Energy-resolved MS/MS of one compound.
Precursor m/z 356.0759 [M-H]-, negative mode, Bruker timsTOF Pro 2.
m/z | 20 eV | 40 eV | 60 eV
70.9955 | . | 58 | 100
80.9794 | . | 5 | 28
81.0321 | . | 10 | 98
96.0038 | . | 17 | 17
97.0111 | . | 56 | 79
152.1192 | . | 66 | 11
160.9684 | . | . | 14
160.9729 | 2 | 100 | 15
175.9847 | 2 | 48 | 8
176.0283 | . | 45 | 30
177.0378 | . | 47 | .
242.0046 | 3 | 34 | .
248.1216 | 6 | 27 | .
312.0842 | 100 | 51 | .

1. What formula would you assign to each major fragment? 312.0842 C13H18N3O2S2-, 175.9847 C5H6NO2S2-, 160.9729 C5H5O2S2-, 152.1192 C8H14N3-, 97.0111 C5H5S-, 96.0038 C5H4S-, 80.9794 C4HS-
2. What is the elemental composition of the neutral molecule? C14H19N3O4S2
3. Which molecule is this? 3-methyl-5-{[1-(3-methylbutyl)-1H-pyrazol-3-yl]sulfamoyl}thiophene-2-carboxylic acid
4. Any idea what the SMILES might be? CC(C)CCn1ccc(NS(=O)(=O)c2cc(C)c(C(=O)O)s2)n1
